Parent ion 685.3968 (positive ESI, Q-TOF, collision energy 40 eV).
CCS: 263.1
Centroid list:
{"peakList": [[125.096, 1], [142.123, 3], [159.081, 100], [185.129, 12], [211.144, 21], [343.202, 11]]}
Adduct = [2M+H]+
Neutral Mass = 342.1943
Precursor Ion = C40H53N4O6+
Fragments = 211.144 C11H19N2O2+, 185.129 C9H17N2O2+, 159.081 C11H11O+
Formula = C20H26N2O3
Rdbe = 9
Groups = urea, benzene ring, furan
Smiles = Cc1c(C(C)NC(=O)NC2CCCC3OCCC23)oc2ccccc12
Name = 1-[(1S)-1-(3-methyl-1-benzofuran-2-yl)ethyl]-3-(octahydro-1-benzofuran-4-yl)urea
